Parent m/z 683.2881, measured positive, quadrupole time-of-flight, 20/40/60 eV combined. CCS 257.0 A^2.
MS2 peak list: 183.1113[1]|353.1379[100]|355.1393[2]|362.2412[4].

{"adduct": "[2M+Na]+", "formula": "C17H19FN4O2", "fragments": "353.1379 C17H19FN4NaO2+"}
